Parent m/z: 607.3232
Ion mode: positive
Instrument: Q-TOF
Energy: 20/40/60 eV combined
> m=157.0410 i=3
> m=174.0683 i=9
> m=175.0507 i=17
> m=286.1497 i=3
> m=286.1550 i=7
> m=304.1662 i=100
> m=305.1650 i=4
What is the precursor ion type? [2M+H]+
Identify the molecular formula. C16H21N3O3
Annotate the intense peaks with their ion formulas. 304.1662 C16H22N3O3+; 286.1550 C16H20N3O2+; 175.0507 C9H7N2O2+
Enter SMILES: O=C(NC1CCC(CO)CC1)c1cccc2[nH]c(CO)nc12
